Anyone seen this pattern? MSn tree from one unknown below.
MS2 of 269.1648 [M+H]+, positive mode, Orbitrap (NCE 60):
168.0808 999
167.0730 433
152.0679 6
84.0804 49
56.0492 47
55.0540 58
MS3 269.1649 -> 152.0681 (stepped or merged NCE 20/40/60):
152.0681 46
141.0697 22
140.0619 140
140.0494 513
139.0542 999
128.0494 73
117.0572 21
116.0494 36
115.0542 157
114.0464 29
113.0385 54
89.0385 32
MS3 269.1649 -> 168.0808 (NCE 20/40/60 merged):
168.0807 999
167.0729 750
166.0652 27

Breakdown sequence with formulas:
C17H21N2O+ -(C5H11NO)-> C12H10N+
Suggest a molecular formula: C17H20N2O. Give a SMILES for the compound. c1ccc(C(OC2CCNCC2)c2ccccn2)cc1. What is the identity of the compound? 2-(Phenyl(piperidin-4-yloxy)methyl)pyridine.
